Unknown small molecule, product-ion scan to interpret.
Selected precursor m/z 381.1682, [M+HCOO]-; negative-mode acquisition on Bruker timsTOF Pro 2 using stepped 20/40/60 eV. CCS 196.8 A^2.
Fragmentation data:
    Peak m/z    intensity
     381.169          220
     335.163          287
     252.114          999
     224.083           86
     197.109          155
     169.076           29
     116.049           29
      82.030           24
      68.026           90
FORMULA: C18H20N6O
SMILES: OC1(Cn2ccnn2)CCN(c2ccnc(Cc3ccccc3)n2)C1
